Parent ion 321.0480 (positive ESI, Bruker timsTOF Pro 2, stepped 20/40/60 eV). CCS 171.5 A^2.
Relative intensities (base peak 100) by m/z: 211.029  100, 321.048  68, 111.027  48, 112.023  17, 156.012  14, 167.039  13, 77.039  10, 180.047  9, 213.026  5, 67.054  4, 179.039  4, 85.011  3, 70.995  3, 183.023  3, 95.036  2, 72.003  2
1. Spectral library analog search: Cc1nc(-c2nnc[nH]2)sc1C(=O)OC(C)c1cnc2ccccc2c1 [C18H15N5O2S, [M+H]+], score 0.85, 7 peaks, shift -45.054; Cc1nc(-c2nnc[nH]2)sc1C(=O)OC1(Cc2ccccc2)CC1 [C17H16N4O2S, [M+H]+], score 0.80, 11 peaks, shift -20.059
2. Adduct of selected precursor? [M+H]+
3. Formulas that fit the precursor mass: C13H18ClO3PS (+1.4 ppm), C13H12N4O2S2 (+1.7 ppm), C11H9N6O4P (-4.9 ppm), C12H9ClN6O3 (-5.4 ppm); 99 CHNOPSFCl formulas within 10 ppm
4. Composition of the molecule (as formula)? C13H12N4O2S2
5. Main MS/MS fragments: 211.029 C7H7N4O2S+; 179.039 C7H7N4S+; 167.039 C6H7N4S+; 156.012 C6H6NO2S+; 111.027 C6H7S+
6. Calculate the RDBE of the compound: 10
7. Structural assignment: Cc1nc(-c2nnc[nH]2)sc1C(=O)OCCc1cccs1
